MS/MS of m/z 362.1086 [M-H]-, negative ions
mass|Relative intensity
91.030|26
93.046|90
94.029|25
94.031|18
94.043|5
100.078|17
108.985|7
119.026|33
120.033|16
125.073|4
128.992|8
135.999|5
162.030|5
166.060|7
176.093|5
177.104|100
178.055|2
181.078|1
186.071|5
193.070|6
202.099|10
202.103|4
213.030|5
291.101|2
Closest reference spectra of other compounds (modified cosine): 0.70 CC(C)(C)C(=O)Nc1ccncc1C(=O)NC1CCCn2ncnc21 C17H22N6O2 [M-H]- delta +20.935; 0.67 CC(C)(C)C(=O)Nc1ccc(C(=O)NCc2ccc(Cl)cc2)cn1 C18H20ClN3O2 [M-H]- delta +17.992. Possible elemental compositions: C18H19ClFN3O2 (+2.5 ppm), C17H24Cl2FNO2 (-2.6 ppm), C11H21F3N3O5P (-3.3 ppm), C16H15F2N5O3 (+4.4 ppm), C18H21NO5S (+5.0 ppm); 96 CHNOPSFCl formulas within 10 ppm. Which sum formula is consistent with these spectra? C18H19ClFN3O2. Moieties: amide; benzene ring; pyridine; aryl fluoride; aryl chloride. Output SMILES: CC(C)(C)C(=O)Nc1ccc(C(=O)NCc2ccc(Cl)cc2F)cn1. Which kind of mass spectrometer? Bruker timsTOF Pro 2. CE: 60 eV. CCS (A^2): 198.9.
